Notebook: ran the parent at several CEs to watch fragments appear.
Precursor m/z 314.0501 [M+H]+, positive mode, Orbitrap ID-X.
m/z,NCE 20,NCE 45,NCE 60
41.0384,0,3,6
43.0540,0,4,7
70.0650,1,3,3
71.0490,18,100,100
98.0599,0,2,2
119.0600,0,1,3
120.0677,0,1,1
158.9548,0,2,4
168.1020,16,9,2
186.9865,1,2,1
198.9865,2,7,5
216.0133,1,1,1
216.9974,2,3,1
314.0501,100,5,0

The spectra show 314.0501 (C12H17BrN3O2+) as the strongest signal at low energy, with 71.0490 (C4H7O+) taking its place at high energy.
fragments: 168.1020 C9H14NO2+, 71.0490 C4H7O+
formula: C12H16BrN3O2
smiles: O=C(C1CCCO1)N1CC(Cn2cc(Br)cn2)C1
